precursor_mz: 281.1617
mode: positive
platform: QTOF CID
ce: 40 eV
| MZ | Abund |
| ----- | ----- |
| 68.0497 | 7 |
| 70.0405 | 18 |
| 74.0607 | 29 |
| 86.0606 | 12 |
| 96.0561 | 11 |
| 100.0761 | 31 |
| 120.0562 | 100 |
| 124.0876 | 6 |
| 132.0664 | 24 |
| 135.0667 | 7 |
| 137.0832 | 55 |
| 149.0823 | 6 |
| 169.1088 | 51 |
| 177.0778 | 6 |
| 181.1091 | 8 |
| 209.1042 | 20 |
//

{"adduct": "[M+H]+", "neutral_mass": "280.1535", "formula": "C13H20N4O3", "precursor_ion": "C13H21N4O3+", "smiles": "COC1CC(c2ncn[nH]2)N(C(=O)COCC2CC2)C1"}
